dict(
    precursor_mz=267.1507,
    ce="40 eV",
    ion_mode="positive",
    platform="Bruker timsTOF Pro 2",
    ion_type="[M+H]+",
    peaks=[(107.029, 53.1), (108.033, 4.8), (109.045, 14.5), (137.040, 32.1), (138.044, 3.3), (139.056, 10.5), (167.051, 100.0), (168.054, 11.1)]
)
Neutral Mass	266.1431
Precursor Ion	C14H20FN2O2+
Fragments	167.051 C9H8FO2+; 137.040 C8H6FO+; 107.029 C7H4F+
Diagnostic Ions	109.045 = fluorobenzyl
Formula	C14H19FN2O2
Rdbe	6
Groups	amide; methoxy; secondary amine; benzene ring; pyrrolidine; aryl fluoride
Smiles	COCc1cc(C(=O)N(C)C2CCNC2)ccc1F
